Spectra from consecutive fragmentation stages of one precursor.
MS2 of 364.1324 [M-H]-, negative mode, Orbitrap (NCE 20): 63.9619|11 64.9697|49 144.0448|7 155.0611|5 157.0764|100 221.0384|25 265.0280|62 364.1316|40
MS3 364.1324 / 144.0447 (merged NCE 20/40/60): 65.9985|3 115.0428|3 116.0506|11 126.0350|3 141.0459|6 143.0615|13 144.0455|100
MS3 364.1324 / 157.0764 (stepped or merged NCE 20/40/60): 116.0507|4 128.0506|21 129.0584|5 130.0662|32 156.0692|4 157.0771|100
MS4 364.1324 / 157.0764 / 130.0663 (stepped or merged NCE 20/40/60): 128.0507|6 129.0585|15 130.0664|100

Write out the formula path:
C17H22N3O4S-, minus C7H13NO4S gives C10H9N2-, minus CHN gives C9H8N-
- Which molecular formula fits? C17H23N3O4S
- Top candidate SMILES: CC1CCN(S(=O)(=O)NC(Cc2c[nH]c3ccccc23)C(=O)O)CC1
